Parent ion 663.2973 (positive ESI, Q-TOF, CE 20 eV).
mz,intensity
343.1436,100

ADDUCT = [2M+Na]+
NEUTRAL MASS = 320.1536
FORMULA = C17H21FN2O3
